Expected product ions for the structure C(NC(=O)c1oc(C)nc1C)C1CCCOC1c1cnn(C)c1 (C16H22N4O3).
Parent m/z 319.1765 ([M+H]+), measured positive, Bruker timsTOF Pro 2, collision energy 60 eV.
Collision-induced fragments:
77.0390 | 10.6 C6H5+; 79.0551 | 7.6 C6H7+; 80.0505 | 15.1 C5H6N+; 93.0456 | 11.1 C5H5N2+; 93.0582 | 20.7 C6H7N+; 94.0661 | 50.4 C6H8N+; 95.0620 | 100.0 C5H7N2+; 96.0458 | 56.5 C5H6NO+; 105.0453 | 8.4 C6H5N2+; 106.0660 | 20.3 C7H8N+; 107.0731 | 20.5 C7H9N+; 108.0814 | 32.1; 119.0607 | 34.9 C7H7N2+; 120.0687 | 29.6 C7H8N2+; 121.0772 | 29.8 C7H9N2+; 122.0843 | 15.7 C7H10N2+; 124.0402 | 11.9 C6H6NO2+; 133.0764 | 17.0 C8H9N2+; 135.0922 | 38.9 C8H11N2+; 167.1185 | 14.1 C9H15N2O+
